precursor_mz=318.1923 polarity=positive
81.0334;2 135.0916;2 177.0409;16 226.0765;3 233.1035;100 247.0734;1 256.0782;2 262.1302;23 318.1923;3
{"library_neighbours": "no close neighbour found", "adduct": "[M+H]+", "formula": "C16H23N5O2", "fragments": "262.1302 C12H16N5O2+; 233.1035 C11H13N4O2+; 177.0409 C7H5N4O2+", "smiles": "CC(C)(C)n1ncc2c(=O)n(CC(=O)NC3CCCC3)cnc21", "instrument": "Orbitrap ID-X", "collision_energy": "20% (normalized)"}
